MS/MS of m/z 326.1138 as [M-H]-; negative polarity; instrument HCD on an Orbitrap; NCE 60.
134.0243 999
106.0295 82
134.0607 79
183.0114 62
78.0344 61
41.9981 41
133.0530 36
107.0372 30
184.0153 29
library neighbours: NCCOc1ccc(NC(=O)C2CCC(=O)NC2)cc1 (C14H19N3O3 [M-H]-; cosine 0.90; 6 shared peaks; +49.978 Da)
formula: C17H17N3O4
diagnostic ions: 41.9981 = cyanate
groups: amide; benzene ring; pyridine
smiles: NC(=O)COc1ccc(NC(=O)c2cc(C3CC3)[nH]c(=O)c2)cc1
